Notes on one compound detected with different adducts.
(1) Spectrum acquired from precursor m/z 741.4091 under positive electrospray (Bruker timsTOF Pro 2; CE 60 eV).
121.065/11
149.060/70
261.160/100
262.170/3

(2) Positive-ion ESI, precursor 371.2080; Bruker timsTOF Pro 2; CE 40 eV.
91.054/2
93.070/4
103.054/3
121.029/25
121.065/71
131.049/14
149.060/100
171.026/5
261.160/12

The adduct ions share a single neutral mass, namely 370.2009 from 741.4091 as [2M+H]+, 370.2007 from 371.2080 as [M+H]+.
Provide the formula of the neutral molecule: C20H26N4O3. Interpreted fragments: from the [M+H]+ precursor, 261.160 C15H21N2O2+; 149.060 C9H9O2+; 131.049 C9H7O+; 121.065 C8H9O+; 121.029 C7H5O2+. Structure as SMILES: CCOc1ccccc1C(=O)N1CCN(C(C)c2nc(C3CC3)no2)CC1.
